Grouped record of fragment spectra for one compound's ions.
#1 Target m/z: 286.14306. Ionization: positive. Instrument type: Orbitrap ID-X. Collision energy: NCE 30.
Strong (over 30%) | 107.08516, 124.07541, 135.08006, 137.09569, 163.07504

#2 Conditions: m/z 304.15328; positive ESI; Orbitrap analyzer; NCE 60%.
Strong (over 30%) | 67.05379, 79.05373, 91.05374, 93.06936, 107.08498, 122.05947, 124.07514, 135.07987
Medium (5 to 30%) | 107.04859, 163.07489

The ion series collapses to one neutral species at 303.1463 from 286.14306 as [M+H-H2O]+; 303.1460 from 304.15328 as [M+H]+.
Question: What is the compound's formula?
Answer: C17H21NO4
Question: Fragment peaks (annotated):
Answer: from the [M+H-H2O]+ precursor, 163.07504 C10H11O2+, 137.09569 C9H13O+, 135.08006 C9H11O+, 124.07541 C7H10NO+, 107.08516 C8H11+
Question: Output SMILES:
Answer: COc1ccc(NC(=O)C2CC(=O)OC23CCCCC3)cc1
